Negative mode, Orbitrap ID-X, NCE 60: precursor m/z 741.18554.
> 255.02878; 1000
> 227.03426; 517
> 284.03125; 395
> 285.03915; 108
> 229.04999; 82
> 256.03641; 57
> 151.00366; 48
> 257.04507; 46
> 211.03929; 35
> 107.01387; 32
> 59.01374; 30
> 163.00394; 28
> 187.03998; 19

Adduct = [M-H]-
Formula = C32H38O20
Smiles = O=c1c(OC2OC(CO)C(O)C(OC3OC(CO)C(O)C(O)C3OC3OCC(O)C(O)C3O)C2O)c(-c2ccc(O)cc2)oc2cc(O)cc(O)c12
